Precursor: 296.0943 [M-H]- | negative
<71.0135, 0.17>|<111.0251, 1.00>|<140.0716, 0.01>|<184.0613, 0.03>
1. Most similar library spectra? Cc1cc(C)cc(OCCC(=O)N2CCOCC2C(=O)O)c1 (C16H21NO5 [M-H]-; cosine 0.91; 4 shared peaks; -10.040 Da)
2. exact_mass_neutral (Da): 297.1013
3. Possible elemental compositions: C14H16FNO5 (+1.1 ppm), C11H21Cl2N3O2 (+1.7 ppm), C15H20FNS2 (-1.8 ppm), C9H19N3O6S (+7.1 ppm), C11H24NO2PS2 (+10.0 ppm); 32 CHNOPSFCl formulas within 10 ppm
4. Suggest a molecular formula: C14H16FNO5
5. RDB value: 7
6. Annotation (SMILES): O=C(O)C1COCCN1C(=O)CCOc1ccccc1F
7. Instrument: Bruker timsTOF Pro 2
8. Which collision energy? 40 eV
9. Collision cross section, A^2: 250.8
